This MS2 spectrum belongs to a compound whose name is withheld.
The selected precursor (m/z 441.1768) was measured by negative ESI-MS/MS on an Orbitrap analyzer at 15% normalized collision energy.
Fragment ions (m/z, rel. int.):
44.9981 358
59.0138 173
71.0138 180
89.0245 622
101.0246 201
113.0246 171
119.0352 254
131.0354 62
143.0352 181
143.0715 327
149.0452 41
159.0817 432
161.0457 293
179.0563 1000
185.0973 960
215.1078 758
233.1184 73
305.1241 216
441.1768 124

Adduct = [M+HCOO]-
Formula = C20H28O8
Smiles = CC=CC#CC#CC(O)C(C=CCCCO)OC1OC(CO)C(O)C(O)C1O
Name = Lobetyolin
Main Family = Campanulaceae
